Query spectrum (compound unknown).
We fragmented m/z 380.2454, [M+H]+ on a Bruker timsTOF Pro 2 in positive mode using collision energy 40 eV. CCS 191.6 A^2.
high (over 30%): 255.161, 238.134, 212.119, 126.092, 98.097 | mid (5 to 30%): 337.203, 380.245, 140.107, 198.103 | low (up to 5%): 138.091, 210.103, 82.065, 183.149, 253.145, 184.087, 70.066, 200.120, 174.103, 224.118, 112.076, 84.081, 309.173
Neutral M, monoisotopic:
379.2372
Precursor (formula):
C22H30N5O+
Annotated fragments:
255.161 C15H19N4+; 238.134 C15H16N3+; 212.119 C13H14N3+; 126.092 C7H12NO+; 98.097 C6H12N+
Any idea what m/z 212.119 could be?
C13H14N3+
Which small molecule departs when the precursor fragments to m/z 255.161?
C7H11NO
Formula:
C22H29N5O
Sum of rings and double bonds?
11
Functional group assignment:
amide, secondary amine, aniline nitrogen, benzene ring, piperidine
Proposed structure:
c1(-c2ccccc2)ccc(N2CCCN(C(=O)C3CCCNC3C)CC2)nn1
